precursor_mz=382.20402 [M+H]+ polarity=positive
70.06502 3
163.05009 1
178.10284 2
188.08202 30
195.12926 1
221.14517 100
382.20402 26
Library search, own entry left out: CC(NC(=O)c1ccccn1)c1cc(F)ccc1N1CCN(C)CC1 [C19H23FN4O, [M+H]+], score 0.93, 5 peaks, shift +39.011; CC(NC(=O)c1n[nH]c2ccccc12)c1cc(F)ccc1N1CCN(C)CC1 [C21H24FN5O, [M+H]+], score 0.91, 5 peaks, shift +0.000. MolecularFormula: C21H24FN5O. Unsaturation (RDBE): 12. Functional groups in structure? amide, tertiary amine, aniline nitrogen, benzene ring, pyridine, piperazine, imidazole. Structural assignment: CC(NC(=O)c1cn2ccccc2n1)c1cc(F)ccc1N1CCN(C)CC1. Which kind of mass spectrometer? Orbitrap ID-X. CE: NCE 20%.
